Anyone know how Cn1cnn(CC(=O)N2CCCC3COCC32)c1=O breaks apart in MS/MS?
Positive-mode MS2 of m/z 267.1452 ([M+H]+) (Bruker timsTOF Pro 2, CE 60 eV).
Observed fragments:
strong (>30%): 110.0968 112.0506
medium (5-30%): 77.0383 79.0531 80.0495 81.0703 82.0660 94.0658 95.0729 96.0811 97.0891 98.0961 106.0643 128.1072
weak (<5%): 81.0340 81.0564 91.0545 92.0511 108.0834 126.0918
Collision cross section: 158.4
